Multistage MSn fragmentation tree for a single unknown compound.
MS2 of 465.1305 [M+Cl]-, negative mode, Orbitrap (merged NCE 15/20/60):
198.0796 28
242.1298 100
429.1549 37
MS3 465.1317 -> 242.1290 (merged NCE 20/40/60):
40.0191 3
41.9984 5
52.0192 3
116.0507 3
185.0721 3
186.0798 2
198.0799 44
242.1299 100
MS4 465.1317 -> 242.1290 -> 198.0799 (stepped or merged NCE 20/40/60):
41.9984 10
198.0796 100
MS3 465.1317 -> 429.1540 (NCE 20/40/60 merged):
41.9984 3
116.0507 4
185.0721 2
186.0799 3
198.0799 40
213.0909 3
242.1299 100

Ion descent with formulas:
C22H21ClF3N4O2- -(C8H5ClF3NO)-> C14H16N3O- -(C2H6N)-> C12H10N2O-
C22H21ClF3N4O2- -(ClH)-> C22H20F3N4O2-
Question: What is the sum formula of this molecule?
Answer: C22H21F3N4O2
Question: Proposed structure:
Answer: Cc1cccc(C2=NC3(CCN(C(=O)Nc4ccccc4C(F)(F)F)CC3)NC2=O)c1
